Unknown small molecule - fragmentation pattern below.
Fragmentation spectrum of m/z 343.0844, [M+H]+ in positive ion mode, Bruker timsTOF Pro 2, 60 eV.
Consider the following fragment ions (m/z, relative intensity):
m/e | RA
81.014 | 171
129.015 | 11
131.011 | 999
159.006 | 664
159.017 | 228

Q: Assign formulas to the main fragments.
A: 159.006 C7H2F3O+, 131.011 C6H2F3+
Q: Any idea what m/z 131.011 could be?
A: C6H2F3+
Q: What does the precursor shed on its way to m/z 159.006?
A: C7H12N4S
Q: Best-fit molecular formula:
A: C14H13F3N4OS
Q: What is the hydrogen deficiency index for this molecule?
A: 9
Q: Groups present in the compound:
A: amide, aniline nitrogen, benzene ring, piperazine, aryl fluoride
Q: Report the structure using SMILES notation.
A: Cc1nsc(N2CCN(C(=O)c3cc(F)c(F)c(F)c3)CC2)n1
